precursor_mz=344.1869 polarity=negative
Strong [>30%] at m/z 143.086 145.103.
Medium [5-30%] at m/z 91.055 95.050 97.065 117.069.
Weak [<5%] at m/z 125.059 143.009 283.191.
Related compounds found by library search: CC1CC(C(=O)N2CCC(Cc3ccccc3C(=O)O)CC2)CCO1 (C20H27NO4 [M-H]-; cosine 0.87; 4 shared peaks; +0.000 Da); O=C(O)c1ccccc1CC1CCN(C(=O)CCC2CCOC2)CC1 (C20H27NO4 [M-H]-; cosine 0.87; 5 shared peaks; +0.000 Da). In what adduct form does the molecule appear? [M-H]-. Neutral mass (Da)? 345.1940. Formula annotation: C20H27NO4. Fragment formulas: 145.103 C11H13-; 143.086 C11H11-; 95.050 C6H7O-. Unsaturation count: 8. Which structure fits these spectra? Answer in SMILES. O=C(O)c1ccccc1CC1CCN(C(=O)CC2CCCCO2)CC1. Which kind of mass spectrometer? Bruker timsTOF Pro 2. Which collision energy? 60 eV. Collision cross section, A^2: 186.1.
